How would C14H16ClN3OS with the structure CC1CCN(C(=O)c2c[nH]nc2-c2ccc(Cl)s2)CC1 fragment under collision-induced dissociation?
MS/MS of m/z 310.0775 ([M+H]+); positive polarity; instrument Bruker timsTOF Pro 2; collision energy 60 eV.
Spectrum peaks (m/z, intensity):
100.113 20 C6H14N+
128.957 33
154.973 26
155.968 100
167.968 14 C7H3ClNS+
174.997 35
183.963 80
210.973 44 C8H4ClN2OS+
Collision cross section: 169.0
